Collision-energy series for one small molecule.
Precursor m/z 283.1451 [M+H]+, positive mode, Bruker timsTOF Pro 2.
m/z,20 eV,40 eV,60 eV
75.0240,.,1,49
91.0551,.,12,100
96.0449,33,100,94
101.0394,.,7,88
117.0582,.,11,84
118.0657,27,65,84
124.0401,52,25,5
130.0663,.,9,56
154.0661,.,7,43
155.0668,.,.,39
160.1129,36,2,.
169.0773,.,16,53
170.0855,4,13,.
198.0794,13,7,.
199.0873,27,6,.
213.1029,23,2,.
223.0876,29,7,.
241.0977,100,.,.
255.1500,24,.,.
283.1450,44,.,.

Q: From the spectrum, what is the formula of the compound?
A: C17H18N2O2
Q: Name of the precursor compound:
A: N-(3-ethynylphenyl)-2-(5-methyl-1,2-oxazol-3-yl)-N-(propan-2-yl)acetamide
Q: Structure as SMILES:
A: C#Cc1cccc(N(C(=O)Cc2cc(C)on2)C(C)C)c1
